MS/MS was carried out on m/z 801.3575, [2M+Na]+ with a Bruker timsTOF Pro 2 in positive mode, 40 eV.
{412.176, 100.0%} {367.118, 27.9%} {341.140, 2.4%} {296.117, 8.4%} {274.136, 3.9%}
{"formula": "C19H24FN5O3", "precursor_ion": "C38H48F2N10NaO6+"}
